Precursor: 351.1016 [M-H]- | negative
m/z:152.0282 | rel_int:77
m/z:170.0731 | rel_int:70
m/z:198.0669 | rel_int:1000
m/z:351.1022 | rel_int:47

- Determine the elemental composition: C19H17ClN4O
- Which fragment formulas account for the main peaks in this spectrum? 198.0669 C11H8N3O-; 170.0731 C10H8N3-; 152.0282 C8H7ClN-
- Which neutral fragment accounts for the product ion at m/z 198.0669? C8H8ClN
- Structure, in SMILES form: Cn1c(CC(=O)N2CCc3ccc(Cl)cc32)nnc1-c1ccccc1
- Instrument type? Bruker timsTOF Pro 2
- Energy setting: 20 eV
- Collision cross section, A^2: 190.3
